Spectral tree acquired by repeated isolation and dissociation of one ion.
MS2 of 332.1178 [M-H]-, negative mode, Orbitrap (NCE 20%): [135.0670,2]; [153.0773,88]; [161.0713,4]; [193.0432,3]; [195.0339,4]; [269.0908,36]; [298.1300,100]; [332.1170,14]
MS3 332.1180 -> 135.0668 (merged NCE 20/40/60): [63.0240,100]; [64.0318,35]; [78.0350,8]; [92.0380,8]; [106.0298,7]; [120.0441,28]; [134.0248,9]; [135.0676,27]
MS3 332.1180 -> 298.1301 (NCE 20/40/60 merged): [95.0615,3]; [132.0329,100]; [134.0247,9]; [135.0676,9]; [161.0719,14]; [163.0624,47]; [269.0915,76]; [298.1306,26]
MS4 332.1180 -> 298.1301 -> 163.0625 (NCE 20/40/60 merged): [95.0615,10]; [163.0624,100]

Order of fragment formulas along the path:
C15H18N5O2S- -(C9H11NO2S)-> C6H7N4-
C15H18N5O2S- -(H2S)-> C15H16N5O2-
Question: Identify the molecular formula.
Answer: C15H19N5O2S
Question: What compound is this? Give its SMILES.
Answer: c1cc(OCC)ccc1NC(=S)NNC(=O)c1cc(C)n(C)n1
